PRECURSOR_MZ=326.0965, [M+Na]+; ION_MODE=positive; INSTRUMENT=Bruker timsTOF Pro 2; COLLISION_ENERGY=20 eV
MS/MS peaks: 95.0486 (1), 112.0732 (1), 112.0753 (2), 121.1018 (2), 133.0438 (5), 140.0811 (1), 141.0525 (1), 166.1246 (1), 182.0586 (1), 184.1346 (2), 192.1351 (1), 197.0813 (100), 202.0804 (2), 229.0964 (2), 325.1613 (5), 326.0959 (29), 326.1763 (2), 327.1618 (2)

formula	C17H15F2NO2
smiles	O=C(NC1CC1)C(Oc1ccc(F)c(F)c1)c1ccccc1
